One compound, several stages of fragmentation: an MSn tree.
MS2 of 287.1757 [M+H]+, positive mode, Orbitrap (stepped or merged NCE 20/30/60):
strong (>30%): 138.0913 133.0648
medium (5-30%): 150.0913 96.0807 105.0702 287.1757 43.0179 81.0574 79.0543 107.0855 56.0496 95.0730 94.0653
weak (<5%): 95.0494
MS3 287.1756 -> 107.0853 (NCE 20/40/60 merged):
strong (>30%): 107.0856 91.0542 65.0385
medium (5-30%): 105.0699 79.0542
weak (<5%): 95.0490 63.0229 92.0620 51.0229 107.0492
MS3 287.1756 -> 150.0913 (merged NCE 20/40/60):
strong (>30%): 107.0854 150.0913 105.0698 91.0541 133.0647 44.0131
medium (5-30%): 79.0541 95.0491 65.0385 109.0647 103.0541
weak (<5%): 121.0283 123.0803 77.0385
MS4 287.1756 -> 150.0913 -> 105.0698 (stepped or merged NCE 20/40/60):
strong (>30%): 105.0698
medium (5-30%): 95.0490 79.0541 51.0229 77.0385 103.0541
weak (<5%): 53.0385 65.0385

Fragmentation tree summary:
C17H23N2O2+ -(C9H12N2O2)-> C8H11+
C17H23N2O2+ -(C8H11NO)-> C9H12NO+ -(CH3NO)-> C8H9+
Chemical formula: C17H22N2O2
Candidate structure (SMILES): CCC(NC(=O)c1ccc(C)cc1C)c1c(C)noc1C
